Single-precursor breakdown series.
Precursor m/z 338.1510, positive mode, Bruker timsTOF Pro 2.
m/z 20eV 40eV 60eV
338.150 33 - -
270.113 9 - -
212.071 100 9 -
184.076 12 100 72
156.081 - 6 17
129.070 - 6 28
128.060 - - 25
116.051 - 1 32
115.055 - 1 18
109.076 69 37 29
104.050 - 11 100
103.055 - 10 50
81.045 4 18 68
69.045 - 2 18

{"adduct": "[M+H]+", "fragments": "212.071 C13H10NO2+; 184.076 C12H10NO+; 156.081 C11H10N+; 116.051 C8H6N+; 109.076 C6H9N2+; 81.045 C4H5N2+; 69.045 C3H5N2+", "formula": "C19H19N3O3", "smiles": "CC(Cn1cccn1)OC(=O)c1nc(-c2ccccc2)oc1C1CC1", "name": "1-(1H-pyrazol-1-yl)propan-2-yl 5-cyclopropyl-2-phenyl-1,3-oxazole-4-carboxylate"}
